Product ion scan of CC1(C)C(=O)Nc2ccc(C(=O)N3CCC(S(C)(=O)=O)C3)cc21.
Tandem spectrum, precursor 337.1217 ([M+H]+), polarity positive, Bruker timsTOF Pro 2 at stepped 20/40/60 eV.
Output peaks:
mz,intensity,formula
115.0550,2,C9H7+
117.0578,10,C8H7N+
132.0813,4,C9H10N+
145.0525,7,C9H7NO+
160.0762,21,C10H10NO+
173.0476,6,C10H7NO2+
188.0713,100,C11H10NO2+
337.1224,6,C16H21N2O4S+
